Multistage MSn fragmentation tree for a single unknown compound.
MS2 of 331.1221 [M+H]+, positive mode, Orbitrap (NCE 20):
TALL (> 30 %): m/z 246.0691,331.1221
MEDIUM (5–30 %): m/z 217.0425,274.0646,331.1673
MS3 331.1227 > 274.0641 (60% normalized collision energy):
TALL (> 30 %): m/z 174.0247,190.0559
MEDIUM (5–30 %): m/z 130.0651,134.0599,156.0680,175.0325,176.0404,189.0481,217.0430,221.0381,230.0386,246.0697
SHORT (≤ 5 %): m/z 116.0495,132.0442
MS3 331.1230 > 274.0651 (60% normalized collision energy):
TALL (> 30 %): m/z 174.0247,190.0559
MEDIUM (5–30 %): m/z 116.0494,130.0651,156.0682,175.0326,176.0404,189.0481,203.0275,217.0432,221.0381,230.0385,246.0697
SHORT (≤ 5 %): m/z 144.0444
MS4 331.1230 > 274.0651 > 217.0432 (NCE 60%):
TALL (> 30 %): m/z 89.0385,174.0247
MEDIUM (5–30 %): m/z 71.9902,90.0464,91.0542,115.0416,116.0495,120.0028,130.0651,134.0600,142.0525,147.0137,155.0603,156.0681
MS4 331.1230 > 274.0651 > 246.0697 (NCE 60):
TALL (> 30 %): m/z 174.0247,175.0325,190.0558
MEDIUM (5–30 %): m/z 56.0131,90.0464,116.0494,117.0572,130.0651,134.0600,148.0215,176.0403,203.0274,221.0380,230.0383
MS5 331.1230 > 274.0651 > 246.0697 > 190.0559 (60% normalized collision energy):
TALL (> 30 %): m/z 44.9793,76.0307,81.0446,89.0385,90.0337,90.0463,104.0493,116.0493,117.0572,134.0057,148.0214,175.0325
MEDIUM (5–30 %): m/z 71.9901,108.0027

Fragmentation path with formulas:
C16H19N4O2S+ -(C3H7N)-> C13H12N3O2S+ -(C2H3NO)-> C11H9N2OS+
C16H19N4O2S+ -(C3H7N)-> C13H12N3O2S+ -(CO)-> C12H12N3OS+ -(C2H2NO)-> C10H10N2S+
1. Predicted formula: C16H18N4O2S
2. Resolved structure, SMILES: C=CCNC(=O)CNC(=O)c1cccc(-n2ccnc2SC)c1
